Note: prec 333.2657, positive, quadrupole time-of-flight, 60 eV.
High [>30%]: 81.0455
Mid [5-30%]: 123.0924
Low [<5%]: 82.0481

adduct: [M+H]+
neutral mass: 332.2576
formula: C19H32N4O
fragments: 123.0924 C7H11N2+; 81.0455 C4H5N2+
groups: amide, tertiary amine, pyrazole
smiles: CC(C)n1cc(CN2CCCN(C(=O)C3CCCCC3)CC2)cn1
